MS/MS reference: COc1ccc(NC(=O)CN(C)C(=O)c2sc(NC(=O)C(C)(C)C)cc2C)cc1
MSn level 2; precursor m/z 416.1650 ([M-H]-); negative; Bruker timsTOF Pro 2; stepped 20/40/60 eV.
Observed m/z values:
<m_z>106.0294 111.0151 134.0249 178.0747 193.0987 196.0804 416.1658</m_z>
<int>21 202 584 259 197 999 852</int>
<label>"C6H4NO-" "C5H5NS-" "C7H4NO2-" "C9H10N2O2-" "C10H13N2O2-" "C10H14NOS-" "C21H26N3O4S-"</label>
Ion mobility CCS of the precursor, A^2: 209.3
